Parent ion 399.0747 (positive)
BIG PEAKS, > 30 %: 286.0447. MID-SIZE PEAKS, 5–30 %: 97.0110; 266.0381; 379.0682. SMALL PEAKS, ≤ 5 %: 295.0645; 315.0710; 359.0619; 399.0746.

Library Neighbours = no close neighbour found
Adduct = [M+H]+
Formula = C18H17ClF2N2O2S
Neutral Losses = FH (hydrogen fluoride) to 379.0682
Smiles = CC(F)(F)C1(C(=O)Nc2ccc(Cl)c(C(=O)NCc3cccs3)c2)CC1
Instrument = Bruker timsTOF Pro 2
Collision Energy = 20 eV
Ccs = 193.0
